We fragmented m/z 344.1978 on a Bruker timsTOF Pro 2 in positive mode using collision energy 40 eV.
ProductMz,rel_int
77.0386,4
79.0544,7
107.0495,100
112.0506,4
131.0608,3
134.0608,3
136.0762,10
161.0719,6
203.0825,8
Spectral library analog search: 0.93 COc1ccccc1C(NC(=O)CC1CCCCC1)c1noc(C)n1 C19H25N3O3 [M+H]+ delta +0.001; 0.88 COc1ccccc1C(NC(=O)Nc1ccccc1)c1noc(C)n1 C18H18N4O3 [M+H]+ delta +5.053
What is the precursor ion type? [M+H]+
Mass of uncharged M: 343.1896
Anyone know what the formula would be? C19H25N3O3
Which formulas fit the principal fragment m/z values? 203.0825 C11H11N2O2+, 136.0762 C8H10NO+, 107.0495 C7H7O+
Translate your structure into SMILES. COc1ccccc1C(NC(=O)CCC1CCCC1)c1noc(C)n1
Substance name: 3-cyclopentyl-N-[(2-methoxyphenyl)(5-methyl-1,2,4-oxadiazol-3-yl)methyl]propanamide
